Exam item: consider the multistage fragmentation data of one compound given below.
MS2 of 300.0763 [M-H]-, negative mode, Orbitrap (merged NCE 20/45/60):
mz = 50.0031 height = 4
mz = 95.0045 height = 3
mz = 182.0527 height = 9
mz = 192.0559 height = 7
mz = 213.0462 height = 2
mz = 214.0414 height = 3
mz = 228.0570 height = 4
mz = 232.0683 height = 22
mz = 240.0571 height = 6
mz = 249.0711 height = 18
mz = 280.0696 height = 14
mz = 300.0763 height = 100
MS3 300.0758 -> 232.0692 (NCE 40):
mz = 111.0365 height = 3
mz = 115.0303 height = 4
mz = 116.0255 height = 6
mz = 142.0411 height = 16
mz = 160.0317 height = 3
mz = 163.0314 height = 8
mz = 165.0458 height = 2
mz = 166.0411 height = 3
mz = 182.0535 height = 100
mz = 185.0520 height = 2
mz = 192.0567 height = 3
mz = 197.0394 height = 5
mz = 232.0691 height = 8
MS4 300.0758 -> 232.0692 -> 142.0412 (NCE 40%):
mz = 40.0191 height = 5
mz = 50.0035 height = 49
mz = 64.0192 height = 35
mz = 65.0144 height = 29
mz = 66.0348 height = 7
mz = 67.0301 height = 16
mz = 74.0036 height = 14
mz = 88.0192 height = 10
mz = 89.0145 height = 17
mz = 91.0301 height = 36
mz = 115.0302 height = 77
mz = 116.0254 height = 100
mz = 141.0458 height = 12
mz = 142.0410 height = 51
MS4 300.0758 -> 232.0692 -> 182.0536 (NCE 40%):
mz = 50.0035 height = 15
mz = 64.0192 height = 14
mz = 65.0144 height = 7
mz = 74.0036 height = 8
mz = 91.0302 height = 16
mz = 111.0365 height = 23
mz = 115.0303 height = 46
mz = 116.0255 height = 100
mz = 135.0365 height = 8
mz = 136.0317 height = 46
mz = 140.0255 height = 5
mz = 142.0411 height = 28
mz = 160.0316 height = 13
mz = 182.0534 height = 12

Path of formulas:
C13H10F4N3O- -(CH2F2O)-> C12H8F2N3- -(C4H2)-> C8H6F2N3-
MolecularFormula: C13H11F4N3O. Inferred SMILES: Cc1nc(Nc2ccc(OC(F)F)cc2)cc(C(F)F)n1.
